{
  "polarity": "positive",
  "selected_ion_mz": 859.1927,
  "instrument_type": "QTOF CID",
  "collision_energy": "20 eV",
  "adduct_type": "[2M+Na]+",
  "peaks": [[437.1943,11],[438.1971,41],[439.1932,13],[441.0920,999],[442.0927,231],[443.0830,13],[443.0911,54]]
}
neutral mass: 418.1021
formula: C20H22N2O4S2
